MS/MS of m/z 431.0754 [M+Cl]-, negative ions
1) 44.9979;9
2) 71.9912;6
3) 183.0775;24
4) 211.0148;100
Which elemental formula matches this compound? C17H18F2N4O3S
Compound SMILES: COC1CC(C(N)=O)N(CC(=O)Nc2nc(-c3ccc(F)c(F)c3)cs2)C1
MS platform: Orbitrap ID-X
Which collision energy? 30% (normalized)
